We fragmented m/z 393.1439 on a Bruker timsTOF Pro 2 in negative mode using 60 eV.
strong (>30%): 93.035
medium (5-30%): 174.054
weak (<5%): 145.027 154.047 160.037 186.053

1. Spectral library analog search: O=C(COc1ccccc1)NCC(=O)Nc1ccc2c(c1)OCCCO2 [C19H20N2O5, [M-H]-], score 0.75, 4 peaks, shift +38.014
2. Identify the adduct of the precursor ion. [M-H]-
3. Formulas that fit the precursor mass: C20H21F3N2O3 (+1.9 ppm), C19H32Cl2O2S (+3.0 ppm), C24H24FO2P (+3.5 ppm), C13H27FO12 (+6.4 ppm); 136 CHNOPSFCl formulas within 10 ppm
4. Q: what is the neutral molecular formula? C20H21F3N2O3
5. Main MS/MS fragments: 174.054 C8H7F3N-; 145.027 C7H4F3-; 93.035 C6H5O-
6. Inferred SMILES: FC(F)(F)c1cccc(N2CCN(CCOc3ccccc3C(=O)O)CC2)c1
7. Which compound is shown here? 2-(2-{4-[3-(trifluoromethyl)phenyl]piperazin-1-yl}ethoxy)benzoic acid
